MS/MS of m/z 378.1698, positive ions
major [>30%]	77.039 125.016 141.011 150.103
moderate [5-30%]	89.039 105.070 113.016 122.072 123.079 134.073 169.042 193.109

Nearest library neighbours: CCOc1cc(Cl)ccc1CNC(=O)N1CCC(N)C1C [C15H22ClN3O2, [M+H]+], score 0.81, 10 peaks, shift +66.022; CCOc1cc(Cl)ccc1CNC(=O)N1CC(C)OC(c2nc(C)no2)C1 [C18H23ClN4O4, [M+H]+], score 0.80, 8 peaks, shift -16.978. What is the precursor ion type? [M+H]+. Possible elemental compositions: C18H24ClN5O2 (+1.8 ppm), C18H26F3NO2S (-2.9 ppm), C16H28FN3O2S2 (+4.8 ppm), C13H24FN7O3S (-5.3 ppm), C23H24ClN3 (-8.9 ppm); 83 CHNOPSFCl formulas within 10 ppm. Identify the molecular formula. C18H24ClN5O2. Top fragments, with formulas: 150.103 C8H12N3+; 141.011 C7H6ClO+; 125.016 C7H6Cl+; 105.070 C8H9+; 77.039 C6H5+. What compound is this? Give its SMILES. CCOc1cc(Cl)ccc1CNC(=O)N1CCC(c2nncn2C)CC1. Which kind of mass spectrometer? Bruker timsTOF Pro 2. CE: 60 eV. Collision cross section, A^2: 180.7.
